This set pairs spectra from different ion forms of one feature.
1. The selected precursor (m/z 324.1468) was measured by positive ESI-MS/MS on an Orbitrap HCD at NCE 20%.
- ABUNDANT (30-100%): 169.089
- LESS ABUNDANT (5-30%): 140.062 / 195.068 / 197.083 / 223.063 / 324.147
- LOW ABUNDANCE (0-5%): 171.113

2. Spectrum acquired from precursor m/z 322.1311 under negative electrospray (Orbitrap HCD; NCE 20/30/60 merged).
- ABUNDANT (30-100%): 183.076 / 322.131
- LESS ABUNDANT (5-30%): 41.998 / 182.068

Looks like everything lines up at 323.1395 from 324.1468 as [M+H]+, 323.1384 from 322.1311 as [M-H]- neutral.
1. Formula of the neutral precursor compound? C14H18FN5O3
2. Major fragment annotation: from the [M-H]- precursor, 41.998 CNO-
3. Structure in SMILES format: n1cc(F)cnc1N1CCN(C(=O)NC2CCOCC2)CC1=O
4. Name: 4-(5-Fluoropyrimidin-2-yl)-N-(oxan-4-yl)-3-oxopiperazine-1-carboxamide
